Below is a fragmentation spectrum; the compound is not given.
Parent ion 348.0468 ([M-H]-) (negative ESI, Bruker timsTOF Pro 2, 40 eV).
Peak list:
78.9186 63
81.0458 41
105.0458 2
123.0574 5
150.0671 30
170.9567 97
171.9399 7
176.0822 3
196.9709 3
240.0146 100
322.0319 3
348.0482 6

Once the [M-H]- adduct is accounted for, M = 348.0468 + 1.0073 = 349.0541 Da.
The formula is C14H16BrN5O (+0.7 ppm, RDBE 9).
What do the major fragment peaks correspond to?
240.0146 C9H11BrN3-, loss of C5H4N2O
170.9567 C5H4BrN2-, loss of C9H11N3O
150.0671 C7H8N3O-, loss of C7H7BrN2
81.0458 C4H5N2-, loss of C10H10BrN3O
78.9186 Br-, loss of C14H15N5O; bromide
Q: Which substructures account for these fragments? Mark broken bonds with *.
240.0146 *N1CCN(c2ccc(Br)cn2)CC1
170.9567 *N(*)c1ccc(Br)cn1
81.0458 *c1c[nH]c(C)n1
The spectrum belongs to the C14H16BrN5O compound Cc1nc(C(=O)N2CCN(c3ccc(Br)cn3)CC2)c[nH]1.
